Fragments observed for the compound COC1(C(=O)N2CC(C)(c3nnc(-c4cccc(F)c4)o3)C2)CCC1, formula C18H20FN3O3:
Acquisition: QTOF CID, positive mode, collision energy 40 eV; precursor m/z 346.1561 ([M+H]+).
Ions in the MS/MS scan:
205.078[100%] <C11H10FN2O+>
85.066[52%] <C5H9O+>
110.061[34%]
177.083[17%] <C10H10FN2+>
162.072[13%]
122.041[7%]
123.025[6%]
81.035[4%]
314.131[4%] <C17H17FN3O2+>
273.105[4%]
82.066[3%] <C5H8N+>
150.093[3%]
95.030[3%] <C6H4F+>
96.045[2%]
149.052[2%] <C8H6FN2+>
217.078[2%] <C12H10FN2O+>
CCS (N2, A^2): 185.8
